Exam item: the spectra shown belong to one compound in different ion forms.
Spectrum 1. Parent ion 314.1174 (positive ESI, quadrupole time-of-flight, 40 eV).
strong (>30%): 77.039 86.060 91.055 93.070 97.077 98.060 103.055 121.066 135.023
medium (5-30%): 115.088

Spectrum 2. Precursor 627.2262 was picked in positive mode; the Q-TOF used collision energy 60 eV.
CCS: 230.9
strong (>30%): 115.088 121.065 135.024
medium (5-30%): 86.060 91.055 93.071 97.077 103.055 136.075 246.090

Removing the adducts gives 313.1101 from 314.1174 as [M+H]+, 313.1095 from 627.2262 as [2M+H]+.
Formula	C13H19N3O4S
Fragments	from the [2M+H]+ precursor, 121.065 C8H9O+; 115.088 C5H11N2O+; 103.055 C8H7+; 93.071 C7H9+; 86.060 C4H8NO+
Smiles	O=C1CCN(S(=O)(=O)N2CCCC2c2ccco2)CCN1
Name	1-{[2-(furan-2-yl)pyrrolidin-1-yl]sulfonyl}-1,4-diazepan-5-one
